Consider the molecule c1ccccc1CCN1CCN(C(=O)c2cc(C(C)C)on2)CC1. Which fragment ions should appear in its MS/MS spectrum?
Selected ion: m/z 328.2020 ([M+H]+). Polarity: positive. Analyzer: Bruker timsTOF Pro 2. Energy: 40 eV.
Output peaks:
m/z=77.0389, I=55 (C6H5+); m/z=79.0546, I=77 (C6H7+); m/z=103.0547, I=87 (C8H7+); m/z=105.0703, I=1000 (C8H9+); m/z=137.0720, I=46 (C7H9N2O+); m/z=138.0556, I=75 (C7H8NO2+); m/z=181.0978, I=151 (C9H13N2O2+); m/z=207.1142, I=139 (C11H15N2O2+); m/z=236.1400, I=51 (C12H18N3O2+); m/z=285.1605, I=44 (C17H21N2O2+); m/z=328.2033, I=23 (C19H26N3O2+)
Collision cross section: 186.3
